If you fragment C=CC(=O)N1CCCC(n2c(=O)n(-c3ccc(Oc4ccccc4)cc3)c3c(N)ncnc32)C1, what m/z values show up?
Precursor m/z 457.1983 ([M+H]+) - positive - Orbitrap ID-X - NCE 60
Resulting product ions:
84.0807 / 100 = C5H10N+
138.0914 / 46 = C8H12NO+
320.1147 / 13 = C17H14N5O2+
55.0179 / 11 = C3H3O+
227.0807 / 7
150.0412 / 7 = C5H4N5O+
56.0495 / 5 = C3H6N+
226.0728 / 4 = C11H8N5O+
84.0445 / 3 = C4H6NO+
